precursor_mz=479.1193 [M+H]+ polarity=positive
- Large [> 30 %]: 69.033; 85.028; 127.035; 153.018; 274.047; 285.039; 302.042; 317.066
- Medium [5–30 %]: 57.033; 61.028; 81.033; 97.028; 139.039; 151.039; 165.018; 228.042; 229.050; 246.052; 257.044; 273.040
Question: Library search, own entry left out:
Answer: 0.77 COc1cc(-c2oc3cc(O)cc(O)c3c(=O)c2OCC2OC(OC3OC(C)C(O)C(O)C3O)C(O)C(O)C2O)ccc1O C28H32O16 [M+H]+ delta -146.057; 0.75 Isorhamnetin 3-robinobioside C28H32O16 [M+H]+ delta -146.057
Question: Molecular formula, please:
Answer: C22H22O12
Question: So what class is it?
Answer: Flavonoid glycosides
Question: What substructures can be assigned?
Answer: phenol; alcohol; methoxy; glycoside; benzene ring
Question: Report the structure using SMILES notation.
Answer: COc1cc(-c2oc3cc(O)cc(O)c3c(=O)c2OC2OC(CO)C(O)C(O)C2O)ccc1O
Question: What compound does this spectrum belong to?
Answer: isorhamnetin-3-O-glucoside
Question: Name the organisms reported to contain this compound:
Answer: Ginkgo biloba, Brassica rapa and others
Question: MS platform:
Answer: Orbitrap ID-X
Question: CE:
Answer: NCE 60
